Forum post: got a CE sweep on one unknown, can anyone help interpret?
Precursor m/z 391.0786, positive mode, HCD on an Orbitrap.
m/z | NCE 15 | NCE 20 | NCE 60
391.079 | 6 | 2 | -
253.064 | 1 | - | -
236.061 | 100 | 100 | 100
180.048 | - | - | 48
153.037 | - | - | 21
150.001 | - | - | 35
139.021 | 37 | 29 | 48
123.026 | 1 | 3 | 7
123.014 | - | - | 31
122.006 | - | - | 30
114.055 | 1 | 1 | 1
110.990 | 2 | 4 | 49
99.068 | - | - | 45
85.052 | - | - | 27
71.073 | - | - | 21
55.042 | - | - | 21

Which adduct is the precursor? [M+H]+. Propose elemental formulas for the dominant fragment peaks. 236.061 C11H12N2O2S+, 180.048 C9H10NOS+, 150.001 C7H4NOS+, 139.021 C7H7OS+, 123.014 C6H5NS+, 122.006 C6H4NS+, 110.990 C5H3OS+, 85.052 C4H7NO+. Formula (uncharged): C18H18N2O4S2. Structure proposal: Cc1ccc(S(=O)(=O)c2nc(-c3cccs3)oc2N2CCOCC2)cc1.
